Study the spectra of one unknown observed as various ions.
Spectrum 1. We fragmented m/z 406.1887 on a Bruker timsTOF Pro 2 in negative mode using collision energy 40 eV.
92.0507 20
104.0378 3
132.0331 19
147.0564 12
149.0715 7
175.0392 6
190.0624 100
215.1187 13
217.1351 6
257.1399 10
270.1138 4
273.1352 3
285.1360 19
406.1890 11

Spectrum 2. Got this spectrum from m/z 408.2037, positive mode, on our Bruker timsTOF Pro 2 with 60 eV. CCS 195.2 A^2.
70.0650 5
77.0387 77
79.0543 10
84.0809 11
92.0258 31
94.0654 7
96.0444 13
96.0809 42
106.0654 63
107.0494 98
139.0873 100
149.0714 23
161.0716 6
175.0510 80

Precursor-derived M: 407.1960 from 406.1887 as [M-H]-, 407.1964 from 408.2037 as [M+H]+.
1. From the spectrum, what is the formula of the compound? C22H25N5O3
2. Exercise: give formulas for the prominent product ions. from the [M-H]- precursor, 285.1360 C15H17N4O2-; 215.1187 C13H15N2O-; 190.0624 C9H8N3O2-; 147.0564 C8H7N2O-; 92.0507 C6H6N-
3. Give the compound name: 2-(4-{[3-(3-methoxyphenyl)-1,2,4-oxadiazol-5-yl]amino}piperidin-1-yl)-N-phenylacetamide
4. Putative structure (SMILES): COc1cccc(-c2noc(NC3CCN(CC(=O)Nc4ccccc4)CC3)n2)c1
